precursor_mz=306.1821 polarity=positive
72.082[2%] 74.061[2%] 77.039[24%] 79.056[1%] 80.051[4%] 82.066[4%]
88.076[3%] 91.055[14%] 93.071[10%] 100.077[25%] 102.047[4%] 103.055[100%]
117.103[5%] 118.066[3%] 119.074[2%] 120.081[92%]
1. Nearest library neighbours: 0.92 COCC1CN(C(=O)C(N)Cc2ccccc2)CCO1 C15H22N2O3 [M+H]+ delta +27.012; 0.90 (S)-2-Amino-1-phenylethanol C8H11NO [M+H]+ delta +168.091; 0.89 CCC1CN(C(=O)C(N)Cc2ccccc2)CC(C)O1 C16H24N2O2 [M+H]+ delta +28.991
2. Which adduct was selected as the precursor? [M+H]+
3. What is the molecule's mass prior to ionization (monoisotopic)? 305.1739
4. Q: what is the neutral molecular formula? C16H23N3O3
5. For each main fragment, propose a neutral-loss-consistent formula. 120.081 C8H10N+; 103.055 C8H7+; 100.077 C5H10NO+; 91.055 C7H7+; 77.039 C6H5+
6. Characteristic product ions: 120.081 = phenylalanine immonium, 100.077 = methylene-morpholinium, 91.055 = benzyl/tropylium, 77.039 = phenyl
7. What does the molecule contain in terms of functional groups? amide; primary amine; benzene ring; morpholine
8. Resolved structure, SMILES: CC(=O)NCC1CN(C(=O)C(N)Cc2ccccc2)CCO1
9. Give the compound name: N-{[4-(2-amino-3-phenylpropanoyl)morpholin-2-yl]methyl}acetamide
10. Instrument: Bruker timsTOF Pro 2
11. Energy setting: 60 eV
